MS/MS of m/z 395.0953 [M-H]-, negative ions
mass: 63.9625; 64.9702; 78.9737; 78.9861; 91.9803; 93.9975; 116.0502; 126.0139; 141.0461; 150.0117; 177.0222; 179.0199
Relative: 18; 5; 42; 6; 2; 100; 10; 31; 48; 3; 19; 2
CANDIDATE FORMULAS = C17H21ClN4O3S (+0.7 ppm), C14H16N6O8 (-1.0 ppm), C11H25O13P (-1.8 ppm), C13H25N4O4PS2 (-7.3 ppm); 195 CHNOPSFCl formulas within 10 ppm
FORMULA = C17H21ClN4O3S
PRECURSOR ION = C17H20ClN4O3S-
FRAGMENTS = 141.0461 C9H5N2-; 93.9975 CH4NO2S-; 78.9737 HNO2S-
SMILES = CS(=O)(=O)NCC1CCN(C(=O)c2ccn(-c3ccccc3Cl)n2)CC1
INSTRUMENT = Bruker timsTOF Pro 2
COLLISION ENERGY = 60 eV
CCS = 194.4
